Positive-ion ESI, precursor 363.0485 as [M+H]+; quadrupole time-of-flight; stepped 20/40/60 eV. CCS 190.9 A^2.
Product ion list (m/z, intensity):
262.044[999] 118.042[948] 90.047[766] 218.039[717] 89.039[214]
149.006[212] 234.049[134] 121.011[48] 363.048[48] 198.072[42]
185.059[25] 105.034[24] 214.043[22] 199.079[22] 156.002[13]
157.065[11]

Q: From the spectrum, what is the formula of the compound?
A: C16H12ClFN4OS
Q: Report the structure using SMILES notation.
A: c1c(Cl)ccc(F)c1NC(=O)c1ccc(CSc2nnc[nH]2)cc1
